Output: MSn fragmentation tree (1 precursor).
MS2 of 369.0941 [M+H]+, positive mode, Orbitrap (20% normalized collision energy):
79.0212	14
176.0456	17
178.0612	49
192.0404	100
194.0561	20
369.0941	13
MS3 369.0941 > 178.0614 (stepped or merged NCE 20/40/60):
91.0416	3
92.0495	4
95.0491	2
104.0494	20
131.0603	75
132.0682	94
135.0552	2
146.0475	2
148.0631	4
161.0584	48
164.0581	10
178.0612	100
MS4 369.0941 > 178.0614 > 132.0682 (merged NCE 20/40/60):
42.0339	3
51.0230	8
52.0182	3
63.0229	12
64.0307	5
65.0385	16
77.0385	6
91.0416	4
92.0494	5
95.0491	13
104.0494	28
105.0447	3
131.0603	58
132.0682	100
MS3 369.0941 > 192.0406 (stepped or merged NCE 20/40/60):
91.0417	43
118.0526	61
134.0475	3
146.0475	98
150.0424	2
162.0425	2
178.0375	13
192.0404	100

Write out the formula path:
C16H13N6O5+ -(C8H5N3O3)-> C8H8N3O2+ -(NO2)-> C8H8N2+
C16H13N6O5+ -(C8H7N3O2)-> C8H6N3O3+
Q: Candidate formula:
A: C16H12N6O5
Q: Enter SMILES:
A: O=[N+]([O-])c1ccc2nc(COCc3nc4ccc([N+](=O)[O-])cc4[nH]3)[nH]c2c1
